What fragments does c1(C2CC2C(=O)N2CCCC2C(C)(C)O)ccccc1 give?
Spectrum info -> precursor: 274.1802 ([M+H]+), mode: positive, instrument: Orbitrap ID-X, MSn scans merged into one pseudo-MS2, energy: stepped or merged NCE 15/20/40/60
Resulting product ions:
STRONG, over 30% | 256.1696; 145.0647; 117.0698; 112.1120
MEDIUM, 5 to 30% | 274.1805; 127.0541; 115.0542; 97.0885; 96.0807; 91.0541; 84.0807
